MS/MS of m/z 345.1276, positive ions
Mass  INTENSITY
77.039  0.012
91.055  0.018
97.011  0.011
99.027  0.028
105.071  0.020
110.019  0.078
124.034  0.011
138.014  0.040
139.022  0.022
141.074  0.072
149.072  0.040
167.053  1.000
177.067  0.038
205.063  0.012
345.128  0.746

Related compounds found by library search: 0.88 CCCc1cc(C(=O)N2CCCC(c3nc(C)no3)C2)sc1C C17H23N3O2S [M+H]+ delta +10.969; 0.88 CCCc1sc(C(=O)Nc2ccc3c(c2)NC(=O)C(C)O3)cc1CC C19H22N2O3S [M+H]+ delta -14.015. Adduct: [M+H]+. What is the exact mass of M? 344.1195. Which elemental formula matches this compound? C18H20N2O3S. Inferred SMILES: N(C(=O)c1cc(CCC)c(C)s1)c1ccc2c(c1)NC(=O)C(C)O2. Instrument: Bruker timsTOF Pro 2. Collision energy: 20/40/60 eV combined. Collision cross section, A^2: 189.6.
